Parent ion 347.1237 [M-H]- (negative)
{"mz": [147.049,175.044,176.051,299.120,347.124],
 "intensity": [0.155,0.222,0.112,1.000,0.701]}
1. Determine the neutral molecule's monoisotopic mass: 348.1308
2. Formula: C18H21FN2O2S
3. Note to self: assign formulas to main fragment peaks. 299.120 C17H16FN2O2-, 175.044 C10H6FNO-
4. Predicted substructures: amide, thioether, benzene ring, pyridine, aryl fluoride
5. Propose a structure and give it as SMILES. CSC1CCCC1N(C)C(=O)c1c[nH]c2c(C)cc(F)cc2c1=O
6. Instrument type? Bruker timsTOF Pro 2
7. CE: 20/40/60 eV combined
8. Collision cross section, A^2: 182.2
